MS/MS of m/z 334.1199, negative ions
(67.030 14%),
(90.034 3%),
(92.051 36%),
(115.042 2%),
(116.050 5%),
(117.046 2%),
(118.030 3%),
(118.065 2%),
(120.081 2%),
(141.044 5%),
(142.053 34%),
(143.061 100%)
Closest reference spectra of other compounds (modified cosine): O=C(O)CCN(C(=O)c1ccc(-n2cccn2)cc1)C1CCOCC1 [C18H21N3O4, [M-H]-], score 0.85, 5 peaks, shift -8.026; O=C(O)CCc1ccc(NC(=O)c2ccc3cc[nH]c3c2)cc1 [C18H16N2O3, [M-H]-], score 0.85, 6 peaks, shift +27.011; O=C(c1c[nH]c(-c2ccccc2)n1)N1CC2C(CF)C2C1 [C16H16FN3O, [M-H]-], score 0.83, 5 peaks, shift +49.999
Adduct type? [M-H]-
Formulas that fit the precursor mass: C10H19FN7O3P (+0.2 ppm), C19H17N3O3 (+0.6 ppm), C14H17F4N3O2 (+4.4 ppm); 61 CHNOPSFCl formulas within 10 ppm
Elemental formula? C19H17N3O3
Top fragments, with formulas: 143.061 C9H7N2-, 142.053 C9H6N2-, 116.050 C8H6N-, 92.051 C6H6N-, 67.030 C3H3N2-
So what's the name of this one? 3-{4-[4-(1H-imidazol-1-yl)benzamido]phenyl}propanoic acid
Output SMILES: O=C(O)CCc1ccc(NC(=O)c2ccc(-n3ccnc3)cc2)cc1
MS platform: Bruker timsTOF Pro 2
Collision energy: 60 eV
CCS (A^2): 190.6
